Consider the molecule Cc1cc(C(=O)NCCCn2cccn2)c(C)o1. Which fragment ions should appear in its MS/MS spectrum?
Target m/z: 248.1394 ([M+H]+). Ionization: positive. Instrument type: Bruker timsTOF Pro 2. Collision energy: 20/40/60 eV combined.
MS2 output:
strong (>30%): 123.045 [C7H7O2+] 180.103 [C10H14NO2+]
medium (5-30%): 81.034 [C5H5O+] 109.076 [C6H9N2+] 248.140 [C13H18N3O2+]
weak (<5%): 152.082 [C7H10N3O+]
